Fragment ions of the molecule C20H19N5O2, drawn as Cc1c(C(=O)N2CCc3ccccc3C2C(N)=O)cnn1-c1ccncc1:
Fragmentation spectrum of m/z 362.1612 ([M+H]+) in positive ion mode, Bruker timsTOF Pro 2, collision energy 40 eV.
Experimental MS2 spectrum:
118.0534 (3, C7H6N2+), 119.0589 (3, C7H7N2+), 130.0655 (4, C9H8N+), 132.0812 (62, C9H10N+), 134.0716 (2, C7H8N3+), 145.0402 (10, C8H5N2O+), 158.0712 (4, C9H8N3+), 159.0796 (100), 186.0667 (38, C10H8N3O+), 188.0824 (10, C10H10N3O+), 204.0776 (3), 362.1620 (13, C20H20N5O2+)
CCS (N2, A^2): 195.2
